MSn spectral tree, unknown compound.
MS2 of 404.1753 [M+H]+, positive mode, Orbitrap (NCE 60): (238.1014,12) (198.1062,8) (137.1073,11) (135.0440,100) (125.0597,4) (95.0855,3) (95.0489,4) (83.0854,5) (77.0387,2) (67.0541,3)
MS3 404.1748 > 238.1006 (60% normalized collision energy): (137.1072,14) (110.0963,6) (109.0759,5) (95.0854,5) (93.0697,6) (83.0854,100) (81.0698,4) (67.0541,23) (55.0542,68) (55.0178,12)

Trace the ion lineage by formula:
C19H26N5O3S+ -(C8H10N2O2)-> C11H16N3OS+
Formula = C19H25N5O3S
Smiles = COc1ccc(C(=O)NNC(=O)CSc2nnc(C3CCCCC3)n2C)cc1
